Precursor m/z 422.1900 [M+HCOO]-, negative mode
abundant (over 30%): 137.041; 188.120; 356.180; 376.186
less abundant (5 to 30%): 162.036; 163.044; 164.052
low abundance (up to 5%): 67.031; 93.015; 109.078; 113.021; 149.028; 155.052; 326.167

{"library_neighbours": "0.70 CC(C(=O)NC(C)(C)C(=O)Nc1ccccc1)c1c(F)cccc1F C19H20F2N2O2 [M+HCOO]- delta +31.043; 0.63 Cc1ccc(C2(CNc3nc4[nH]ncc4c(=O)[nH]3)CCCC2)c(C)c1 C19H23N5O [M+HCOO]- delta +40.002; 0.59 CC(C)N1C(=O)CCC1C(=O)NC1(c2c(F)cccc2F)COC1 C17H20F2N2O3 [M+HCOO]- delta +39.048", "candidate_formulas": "C20H25F2N3O2 (+0.8 ppm), C15H26ClF2N7 (+3.1 ppm), C19H30ClF2NO2 (-4.0 ppm), C13H30F3N5S2 (+6.2 ppm), C16H21F2N9 (+8.0 ppm); 58 CHNOPSFCl formulas within 10 ppm", "formula": "C20H25F2N3O2", "fragments": "376.186 C20H24F2N3O2-, 188.120 C11H14N3-, 164.052 C9H7FNO-, 163.044 C9H6FNO-, 162.036 C9H5FNO-, 149.028 C8H4FNO-", "smiles": "C(C)(NC(=O)C1CCCOC1c1ccnn1C(C)C)c1ccc(F)cc1F", "instrument": "Bruker timsTOF Pro 2", "collision_energy": "20/40/60 eV combined", "ccs": "192.3"}
